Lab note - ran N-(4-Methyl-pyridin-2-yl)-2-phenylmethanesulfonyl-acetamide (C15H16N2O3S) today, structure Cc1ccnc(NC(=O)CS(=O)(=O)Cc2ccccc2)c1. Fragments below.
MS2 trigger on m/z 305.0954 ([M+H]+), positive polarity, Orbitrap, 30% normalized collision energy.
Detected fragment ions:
91.054 : 100 / 108.068 : 16 / 109.076 : 37 / 115.054 : 3 / 149.071 : 5 / 150.079 : 29 / 197.038 : 3 / 199.123 : 10 / 223.123 : 7 / 241.134 : 7 / 305.095 : 18
